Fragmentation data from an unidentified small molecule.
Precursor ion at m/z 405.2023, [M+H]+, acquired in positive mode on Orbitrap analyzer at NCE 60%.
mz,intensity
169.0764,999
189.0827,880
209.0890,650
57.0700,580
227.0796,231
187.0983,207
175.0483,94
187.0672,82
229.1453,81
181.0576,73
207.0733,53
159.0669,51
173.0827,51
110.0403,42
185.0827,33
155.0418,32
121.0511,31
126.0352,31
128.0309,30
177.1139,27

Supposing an [M+H]+ ion, M works out to 405.2023 - 1.0073 = 404.1950 Da.
A 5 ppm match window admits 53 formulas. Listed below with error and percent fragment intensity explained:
C17H25ClN10 -0.5 ppm, 56%
C17H24F4N6O +0.6 ppm, 74%
C13H32N4O8S +2.3 ppm, 52%
C20H23F3N6 +3.4 ppm, 99%
C20H23F3N6 explains the most fragment signal, so it is taken as the formula (+3.4 ppm, 11 rings plus double bonds).
Assigned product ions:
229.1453 C13H17N4+, loss of C7H7F3N2
227.0796 C11H10F3N2+, loss of C9H14N4
209.0890 C11H11F2N2+, loss of C9H13FN4
189.0827 C11H10FN2+, loss of C9H14F2N4
187.0983 C10H11N4+, loss of C10H13F3N2
187.0672 C11H8FN2+, loss of C9H16F2N4
181.0576 C9H7F2N2+, loss of C11H17FN4
175.0483 C7H6F3N2+, loss of C13H18N4
57.0700 C4H9+, loss of C16H15F3N6; butyl cation
Bond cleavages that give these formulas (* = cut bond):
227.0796 *C1CCN(c2ncccc2C(F)(F)F)CC1
187.0983 *C(*)c1nnc2ccc(C(C)(C)C)nn12
57.0700 *C(C)(C)C
Formula C20H23F3N6 - structure CC(C)(C)c1ccc2nnc(C3CCN(c4ncccc4C(F)(F)F)CC3)n2n1.
